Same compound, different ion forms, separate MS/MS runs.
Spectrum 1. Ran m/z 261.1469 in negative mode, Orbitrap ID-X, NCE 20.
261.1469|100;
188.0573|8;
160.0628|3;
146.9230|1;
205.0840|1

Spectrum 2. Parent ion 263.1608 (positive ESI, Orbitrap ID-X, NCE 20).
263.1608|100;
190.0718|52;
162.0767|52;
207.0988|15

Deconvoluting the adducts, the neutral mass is 262.1542 from 261.1469 as [M-H]-, 262.1535 from 263.1608 as [M+H]+.
1. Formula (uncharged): C12H18N6O
2. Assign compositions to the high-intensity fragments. from the [M-H]- precursor, 188.0573 C8H6N5O-
3. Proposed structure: CC(Nc1ncnc2nc[nH]c12)C(=O)NC(C)(C)C
4. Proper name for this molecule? N-tert-butyl-2-[(7H-purin-6-yl)amino]propanamide
